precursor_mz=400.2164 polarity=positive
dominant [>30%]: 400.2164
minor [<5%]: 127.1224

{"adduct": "[M+H]+", "formula": "C21H29N5OS", "smiles": "CCN1CCN(CC#CCOC2CCN(c3nc4cnccc4s3)CC2)CC1", "name": "1-ethyl-4-{4-[(1-{[1,3]thiazolo[4,5-c]pyridin-2-yl}piperidin-4-yl)oxy]but-2-yn-1-yl}piperazine", "instrument": "Orbitrap ID-X", "collision_energy": "20% (normalized)"}
